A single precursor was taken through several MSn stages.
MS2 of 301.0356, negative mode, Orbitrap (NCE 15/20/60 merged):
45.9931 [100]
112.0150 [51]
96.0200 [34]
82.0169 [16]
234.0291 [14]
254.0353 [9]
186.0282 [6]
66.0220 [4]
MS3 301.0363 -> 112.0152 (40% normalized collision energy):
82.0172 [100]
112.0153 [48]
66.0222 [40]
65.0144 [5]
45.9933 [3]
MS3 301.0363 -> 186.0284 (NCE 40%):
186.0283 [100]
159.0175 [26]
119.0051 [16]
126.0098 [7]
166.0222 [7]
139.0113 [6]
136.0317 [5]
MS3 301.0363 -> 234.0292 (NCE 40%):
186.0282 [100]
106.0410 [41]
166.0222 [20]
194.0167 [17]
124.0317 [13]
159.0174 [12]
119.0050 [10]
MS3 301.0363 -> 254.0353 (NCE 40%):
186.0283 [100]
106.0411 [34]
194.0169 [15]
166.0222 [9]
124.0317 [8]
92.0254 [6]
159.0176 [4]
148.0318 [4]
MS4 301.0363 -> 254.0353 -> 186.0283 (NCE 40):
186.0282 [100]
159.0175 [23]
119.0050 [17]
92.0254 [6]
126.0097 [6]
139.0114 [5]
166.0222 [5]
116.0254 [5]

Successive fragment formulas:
C8H6F5N4O3- -(C5H4F5NO)-> C3H2N3O2-
C8H6F5N4O3- -(FH2NO2)-> C8H4F4N3O-
C8H6F5N4O3- -(HNO2)-> C8H5F5N3O-
{"adduct": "[M-H]-", "formula": "C8H7F5N4O3", "class": "Organic 1,3-dipolar compounds > Allyl-type 1,3-dipolar organic compounds > Organic nitro compounds", "name": "EF-5", "smiles": "O=C(Cn1ccnc1[N+](=O)[O-])NCC(F)(F)C(F)(F)F"}
